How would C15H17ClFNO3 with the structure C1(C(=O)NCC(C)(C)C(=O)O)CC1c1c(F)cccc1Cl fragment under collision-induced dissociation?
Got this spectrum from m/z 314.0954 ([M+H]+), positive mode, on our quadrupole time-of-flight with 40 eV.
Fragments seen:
  133.0455, 52 C9H6F+
  134.0534, 100 C9H7F+
  143.0065, 37 C7H5ClF+
  149.0167, 8
  161.0403, 5 C10H6FO+
  162.0480, 53
  169.0225, 57 C9H7ClF+
  197.0168, 84 C10H7ClFO+
CCS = 168.6
